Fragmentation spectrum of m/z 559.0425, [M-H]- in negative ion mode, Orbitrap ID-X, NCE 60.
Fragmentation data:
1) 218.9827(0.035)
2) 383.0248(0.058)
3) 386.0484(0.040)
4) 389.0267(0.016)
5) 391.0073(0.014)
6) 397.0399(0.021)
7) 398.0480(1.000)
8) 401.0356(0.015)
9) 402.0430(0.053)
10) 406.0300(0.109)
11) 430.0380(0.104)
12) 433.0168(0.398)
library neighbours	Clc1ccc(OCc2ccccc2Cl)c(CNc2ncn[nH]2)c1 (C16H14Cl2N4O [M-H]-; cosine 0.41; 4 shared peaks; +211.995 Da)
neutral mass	560.0493
candidate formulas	C25H16Cl2F6N2O2 (+0.8 ppm), C12H20ClF6N4O10P (-2.1 ppm), C20H19ClF2N6O5S2 (-3.1 ppm), C23H9FN8O9 (+3.8 ppm); 452 CHNOPSFCl formulas within 5 ppm
formula	C25H16Cl2F6N2O2
smiles	Cn1nc(C(F)(F)F)cc1-c1ccc(OCc2ccc(Cl)cc2)c(-c2ccc(Cl)c(C(F)(F)F)c2)c1O
